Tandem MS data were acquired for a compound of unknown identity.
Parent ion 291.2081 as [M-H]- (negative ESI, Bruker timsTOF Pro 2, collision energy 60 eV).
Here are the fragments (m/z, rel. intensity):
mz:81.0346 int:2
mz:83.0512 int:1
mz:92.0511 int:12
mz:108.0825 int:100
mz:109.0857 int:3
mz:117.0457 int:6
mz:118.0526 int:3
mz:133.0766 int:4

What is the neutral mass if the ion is [M-H]-? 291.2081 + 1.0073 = 292.2154 Da.
8 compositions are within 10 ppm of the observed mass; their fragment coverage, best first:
C17H28N2O2 +1.0 ppm, 98%
C10H25FN8O +6.3 ppm, 91%
C14H29FN2O3 -2.9 ppm, 87%
C10H28N8S -1.3 ppm, 77%
C15H27F3N2 +9.4 ppm, 77%
Taking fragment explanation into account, C17H28N2O2 ranks highest (+1.0 ppm; RDBE 5).
So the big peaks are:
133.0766 C8H9N2-, loss of C9H18O2
118.0526 C7H6N2-, loss of C10H21O2
117.0457 C7H5N2-, loss of C10H22O2
108.0825 C7H10N-, loss of C10H17NO2
92.0511 C6H6N-, loss of C11H21NO2
Rough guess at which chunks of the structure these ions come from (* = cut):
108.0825 *c1cc[nH]c1C(C)C
We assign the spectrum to N-[2-(1-hydroxycyclopentyl)-2-methylpropyl]-2-(propan-2-yl)-1H-pyrrole-3-carboxamide, formula C17H28N2O2, SMILES CC(C)c1[nH]ccc1C(=O)NCC(C)(C)C1(O)CCCC1.
